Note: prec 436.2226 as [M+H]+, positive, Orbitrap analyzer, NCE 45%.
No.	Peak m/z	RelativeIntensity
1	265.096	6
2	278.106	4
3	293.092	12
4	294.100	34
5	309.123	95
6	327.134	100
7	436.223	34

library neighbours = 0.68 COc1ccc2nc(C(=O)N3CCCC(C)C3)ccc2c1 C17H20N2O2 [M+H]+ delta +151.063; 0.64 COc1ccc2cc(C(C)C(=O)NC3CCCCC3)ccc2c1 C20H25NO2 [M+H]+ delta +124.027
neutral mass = 435.2158
candidate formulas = C25H29N3O4 (-1.1 ppm), C26H30FN3S (+2.0 ppm), C14H31F2N5O8 (+2.9 ppm), C16H36F2N3O4PS (+4.8 ppm); 55 CHNOPSFCl formulas within 5 ppm
formula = C25H29N3O4
smiles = COc1ccc(Nc2cc(C(=O)N3CCCC(C)C3)nc3cc(OC)c(OC)cc23)cc1
name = 6,7-DIMETHOXY-N-(4-METHOXYPHENYL)-2-(3-METHYLPIPERIDINE-1-CARBONYL)QUINOLIN-4-AMINE
